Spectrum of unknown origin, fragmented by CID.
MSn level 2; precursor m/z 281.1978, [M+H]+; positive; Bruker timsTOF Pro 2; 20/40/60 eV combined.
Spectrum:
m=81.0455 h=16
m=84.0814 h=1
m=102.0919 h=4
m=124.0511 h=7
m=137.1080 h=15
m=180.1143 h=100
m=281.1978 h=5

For [M+H]+ the neutral molecule weighs 281.1978 - 1.0073 = 280.1905.
Candidates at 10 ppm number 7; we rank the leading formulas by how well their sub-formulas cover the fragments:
C14H24N4O2 +2.1 ppm, 100%
C11H25FN4O3 -1.9 ppm, 95%
C12H29N2O3P -3.8 ppm, 79%
C9H25ClN8 +5.2 ppm, 79%
Fragments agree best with C14H24N4O2, which has 5 rings plus double bonds and a +2.1 ppm error.
The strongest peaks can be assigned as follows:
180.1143 C9H14N3O+, loss of C5H11NO
137.1080 C8H13N2+, loss of C6H12N2O2
124.0511 C5H6N3O+, loss of C9H19NO
102.0919 C5H12NO+, loss of C9H13N3O
81.0455 C4H5N2+, loss of C10H20N2O2
Likely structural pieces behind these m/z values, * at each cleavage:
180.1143 *C(=O)NCc1nccn1CC(C)C
137.1080 *Cc1nccn1CC(C)C
124.0511 *C(=O)NCc1nccn1*
102.0919 *N1CCCC(O)C1
Note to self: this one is CC(C)Cn1ccnc1CNC(=O)N1CCCC(O)C1, C14H24N4O2.
